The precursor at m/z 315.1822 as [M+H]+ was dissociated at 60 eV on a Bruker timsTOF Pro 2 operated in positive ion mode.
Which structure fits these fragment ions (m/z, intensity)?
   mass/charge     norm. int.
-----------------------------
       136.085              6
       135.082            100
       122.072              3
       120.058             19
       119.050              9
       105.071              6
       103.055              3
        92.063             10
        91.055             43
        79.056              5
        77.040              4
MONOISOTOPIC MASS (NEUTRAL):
314.1743
What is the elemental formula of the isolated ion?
C17H23N4O2+
Top-ranked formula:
C17H22N4O2
Functional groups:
amide; methoxy; benzene ring
Give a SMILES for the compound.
COc1ccc(CN(C)C(=O)C2CCc3nncn3C2)cc1C
